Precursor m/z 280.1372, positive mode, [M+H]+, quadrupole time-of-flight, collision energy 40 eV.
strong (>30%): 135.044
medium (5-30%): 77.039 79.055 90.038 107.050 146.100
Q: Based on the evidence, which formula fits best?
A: C15H21NO2S
Q: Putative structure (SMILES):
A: Cc1ccc(O)c(C(=O)N2CCSC(C)(C)CC2)c1
